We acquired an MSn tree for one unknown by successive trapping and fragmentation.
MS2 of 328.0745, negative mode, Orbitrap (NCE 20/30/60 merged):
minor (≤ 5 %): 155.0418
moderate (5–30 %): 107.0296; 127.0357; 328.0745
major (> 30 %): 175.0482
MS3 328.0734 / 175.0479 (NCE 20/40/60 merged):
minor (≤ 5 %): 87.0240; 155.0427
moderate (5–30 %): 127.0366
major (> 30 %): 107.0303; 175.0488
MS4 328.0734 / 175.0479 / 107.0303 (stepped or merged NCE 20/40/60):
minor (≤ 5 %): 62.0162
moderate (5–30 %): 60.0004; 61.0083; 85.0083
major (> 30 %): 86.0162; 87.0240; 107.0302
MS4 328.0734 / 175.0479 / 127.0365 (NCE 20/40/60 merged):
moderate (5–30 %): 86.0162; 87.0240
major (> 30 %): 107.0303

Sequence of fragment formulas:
C14H13F3N3OS-, minus C7H7NOS gives C7H6F3N2-, minus FHN2 gives C7H5F2-
Question: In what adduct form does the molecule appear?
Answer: [M-H]-
Question: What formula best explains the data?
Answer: C14H14F3N3OS
Question: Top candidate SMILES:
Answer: O=C(NCCn1nc(C(F)(F)F)cc1C1CC1)c1ccsc1
